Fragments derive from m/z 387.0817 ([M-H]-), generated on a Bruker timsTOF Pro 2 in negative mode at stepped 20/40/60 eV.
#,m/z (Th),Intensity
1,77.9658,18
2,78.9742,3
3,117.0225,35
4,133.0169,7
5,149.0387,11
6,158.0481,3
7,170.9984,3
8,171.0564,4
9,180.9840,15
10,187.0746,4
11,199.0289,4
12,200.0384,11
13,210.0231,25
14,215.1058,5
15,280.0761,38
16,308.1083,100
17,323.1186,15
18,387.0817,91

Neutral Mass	388.0875
Formula	C14H20N4O5S2
Rdbe	7
Smiles	CCS(=O)(=O)c1ccc2oc(CN3CCN(S(N)(=O)=O)CC3)nc2c1
